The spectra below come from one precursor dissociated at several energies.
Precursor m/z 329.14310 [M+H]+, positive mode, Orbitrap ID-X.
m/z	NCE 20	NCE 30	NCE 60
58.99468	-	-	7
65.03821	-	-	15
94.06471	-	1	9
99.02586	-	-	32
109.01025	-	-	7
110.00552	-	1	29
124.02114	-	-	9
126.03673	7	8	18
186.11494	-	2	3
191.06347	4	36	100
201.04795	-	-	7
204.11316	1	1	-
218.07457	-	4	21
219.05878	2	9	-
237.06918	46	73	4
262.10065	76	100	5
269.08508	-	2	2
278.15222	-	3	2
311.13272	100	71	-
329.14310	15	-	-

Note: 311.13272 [C17H19N4S+] is the top peak at low CE, replaced by 191.06347 [C10H11N2S+] once the energy is high.
1. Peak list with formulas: 311.13272 C17H19N4S+, 262.10065 C13H16N3OS+, 218.07457 C11H12N3S+, 191.06347 C10H11N2S+, 126.03673 C6H8NS+, 65.03821 C5H5+
2. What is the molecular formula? C17H20N4OS
3. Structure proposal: CC(C)c1sc(-n2cccc2)nc1C(=O)NCCn1cccc1
